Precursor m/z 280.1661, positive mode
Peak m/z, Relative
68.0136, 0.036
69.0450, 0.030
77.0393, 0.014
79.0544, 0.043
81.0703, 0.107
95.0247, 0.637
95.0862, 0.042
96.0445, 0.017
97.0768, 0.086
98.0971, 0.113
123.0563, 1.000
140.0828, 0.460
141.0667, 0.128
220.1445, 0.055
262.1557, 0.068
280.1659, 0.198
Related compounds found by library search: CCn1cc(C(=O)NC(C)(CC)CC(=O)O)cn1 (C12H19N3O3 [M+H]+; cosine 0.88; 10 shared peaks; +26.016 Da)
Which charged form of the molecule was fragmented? [M+H]+
From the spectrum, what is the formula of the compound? C14H21N3O3
MS2 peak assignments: 140.0828 C6H10N3O+; 123.0563 C6H7N2O+; 98.0971 C6H12N+; 95.0247 C4H3N2O+; 81.0703 C6H9+
Putative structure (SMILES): CCn1cc(C(=O)NC2(CC(=O)O)CCCCC2)cn1
Instrument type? Bruker timsTOF Pro 2
CE: stepped 20/40/60 eV
CCS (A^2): 164.8
